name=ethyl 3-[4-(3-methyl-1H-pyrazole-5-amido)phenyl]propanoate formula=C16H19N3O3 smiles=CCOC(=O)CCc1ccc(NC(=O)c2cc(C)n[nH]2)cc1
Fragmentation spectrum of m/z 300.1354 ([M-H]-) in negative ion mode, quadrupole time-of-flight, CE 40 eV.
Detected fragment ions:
65.015:35 81.046:999 87.045:37 108.033:104 129.058:90 144.046:827 172.041:241 190.051:97 211.076:40 212.083:38 213.091:227 216.103:442 226.099:30 254.093:37 272.104:47 300.136:44
CCS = 183.2
